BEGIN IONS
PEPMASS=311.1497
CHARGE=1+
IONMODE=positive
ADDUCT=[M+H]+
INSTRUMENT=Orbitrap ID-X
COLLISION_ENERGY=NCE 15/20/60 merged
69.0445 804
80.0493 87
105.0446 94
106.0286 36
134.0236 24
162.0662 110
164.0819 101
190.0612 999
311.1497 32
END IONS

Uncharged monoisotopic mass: 310.1430
Best-fit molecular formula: C17H18N4O2
Degree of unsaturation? 11
Can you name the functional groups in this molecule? amide, benzene ring
In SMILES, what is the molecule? Cc1cc(C)cc(NC(=O)c2cccn2Cc2noc(C)n2)c1
